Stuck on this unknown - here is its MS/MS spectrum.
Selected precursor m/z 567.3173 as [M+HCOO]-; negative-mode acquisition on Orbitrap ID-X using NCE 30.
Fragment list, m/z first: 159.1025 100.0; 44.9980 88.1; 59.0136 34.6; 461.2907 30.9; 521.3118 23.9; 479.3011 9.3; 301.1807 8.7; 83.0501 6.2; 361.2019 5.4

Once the [M+HCOO]- adduct is accounted for, M = 567.3173 - 44.9982 = 522.3191 Da.
Got 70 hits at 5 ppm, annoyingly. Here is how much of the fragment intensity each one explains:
C23H39FN10O3 +0.1 ppm, 100%
C29H46O8 -0.3 ppm, 100%
C30H50O3S2 -2.0 ppm, 100%
Result: C29H46O8 (-0.3 ppm, RDBE 7). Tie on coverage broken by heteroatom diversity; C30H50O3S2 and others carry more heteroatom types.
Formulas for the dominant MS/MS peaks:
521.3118 C29H45O8-, loss of formic acid from the adduct (CH2O2)
461.2907 C27H41O6-, loss of C3H6O4
159.1025 C8H15O3-, loss of C22H32O7
59.0136 C2H3O2-, loss of C28H44O8; acetate or sugar cross-ring ion
44.9980 CHO2-, loss of C29H46O8
Identified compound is 2-O-Acetyl-20-hydroxyecdysone; C29H46O8; CC(=O)OC1CC2(C)C(CC1O)C(=O)C=C1C2CCC2(C)C(C(C)(O)C(O)CCC(C)(C)O)CCC12O
Biosynthetic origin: Terpenoids; Steroids
Natural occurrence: Rhaponticum carthamoides
